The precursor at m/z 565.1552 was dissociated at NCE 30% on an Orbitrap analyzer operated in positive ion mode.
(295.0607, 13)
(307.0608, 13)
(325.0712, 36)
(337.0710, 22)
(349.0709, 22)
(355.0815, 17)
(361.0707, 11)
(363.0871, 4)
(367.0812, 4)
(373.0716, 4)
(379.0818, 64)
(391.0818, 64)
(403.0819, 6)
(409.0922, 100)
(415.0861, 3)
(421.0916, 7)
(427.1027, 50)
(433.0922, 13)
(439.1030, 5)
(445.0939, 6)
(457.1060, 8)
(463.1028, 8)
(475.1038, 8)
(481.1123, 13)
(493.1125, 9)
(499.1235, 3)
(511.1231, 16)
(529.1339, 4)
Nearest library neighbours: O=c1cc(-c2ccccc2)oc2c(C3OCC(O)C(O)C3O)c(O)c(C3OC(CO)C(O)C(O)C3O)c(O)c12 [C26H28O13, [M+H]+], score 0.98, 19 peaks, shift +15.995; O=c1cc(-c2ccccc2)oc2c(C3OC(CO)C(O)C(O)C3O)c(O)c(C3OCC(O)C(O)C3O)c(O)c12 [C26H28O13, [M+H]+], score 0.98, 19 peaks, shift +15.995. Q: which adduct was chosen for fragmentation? [M+H]+. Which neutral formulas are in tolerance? C26H28O14 (0.0 ppm), C29H18F2N8O3 (+1.6 ppm), C24H31Cl2F5O5 (+1.9 ppm), C34H21ClN6O (+2.5 ppm), C14H31F3N6O10S2 (-2.8 ppm); 385 CHNOPSFCl formulas within 5 ppm. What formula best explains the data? C26H28O14. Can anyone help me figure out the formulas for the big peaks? 427.1027 C22H19O9+, 409.0922 C22H17O8+, 391.0818 C22H15O7+, 379.0818 C21H15O7+, 355.0815 C19H15O7+, 349.0709 C20H13O6+, 337.0710 C19H13O6+, 325.0712 C18H13O6+. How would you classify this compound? Phenylpropanoids and polyketides > Flavonoids > Flavonoid glycosides. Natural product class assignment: Shikimates and Phenylpropanoids; Flavonoids; Flavones. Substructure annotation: phenol, alcohol, benzene ring. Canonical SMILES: O=c1cc(-c2ccc(O)cc2)oc2c(C3OCC(O)C(O)C3O)c(O)c(C3OC(CO)C(O)C(O)C3O)c(O)c12. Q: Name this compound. Schaftoside.
